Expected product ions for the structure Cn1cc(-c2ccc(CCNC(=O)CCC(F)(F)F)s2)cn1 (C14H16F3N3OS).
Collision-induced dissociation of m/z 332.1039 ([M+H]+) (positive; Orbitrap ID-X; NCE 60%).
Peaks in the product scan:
42.0336:27[C2H4N+] 97.0102:10[C5H5S+] 117.0568:47 123.0258:25 130.0647:11 131.0725:60 145.0756:10 149.0289:45[C8H7NS+] 150.0367:87[C8H8NS+] 157.0755:9 158.0834:22 163.0320:57[C8H7N2S+] 164.0524:80[C9H10NS+] 176.0400:18[C9H8N2S+] 178.0557:28[C9H10N2S+] 191.0634:100[C10H11N2S+]
